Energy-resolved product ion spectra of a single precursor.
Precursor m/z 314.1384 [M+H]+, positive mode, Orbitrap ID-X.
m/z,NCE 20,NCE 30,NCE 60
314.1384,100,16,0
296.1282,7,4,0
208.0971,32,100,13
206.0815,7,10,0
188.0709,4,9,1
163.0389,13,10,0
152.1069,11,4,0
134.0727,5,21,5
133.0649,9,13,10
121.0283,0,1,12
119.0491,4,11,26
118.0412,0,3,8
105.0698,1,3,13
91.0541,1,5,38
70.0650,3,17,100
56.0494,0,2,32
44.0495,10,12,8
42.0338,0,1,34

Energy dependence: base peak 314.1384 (C18H20NO4+) at low CE -> 70.0650 (C4H8N+) at high CE.
- What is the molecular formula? C18H19NO4
- Structure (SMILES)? O=C(O)c1cccc(OCCN2CCOc3ccccc3C2)c1
